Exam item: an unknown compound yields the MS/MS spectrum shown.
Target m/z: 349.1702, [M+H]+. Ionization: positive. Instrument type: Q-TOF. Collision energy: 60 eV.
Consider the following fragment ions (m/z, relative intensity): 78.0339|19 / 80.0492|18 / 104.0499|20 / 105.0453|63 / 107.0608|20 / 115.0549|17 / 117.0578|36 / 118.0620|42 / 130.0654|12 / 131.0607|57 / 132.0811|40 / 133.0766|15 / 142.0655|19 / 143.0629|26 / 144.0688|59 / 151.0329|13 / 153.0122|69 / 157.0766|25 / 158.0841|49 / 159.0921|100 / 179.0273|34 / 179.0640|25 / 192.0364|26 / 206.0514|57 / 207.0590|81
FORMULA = C17H24N4O2S
SMILES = CC(C)(C)S(=O)(=O)c1ccc(N2CCC(n3cccn3)CC2)cn1
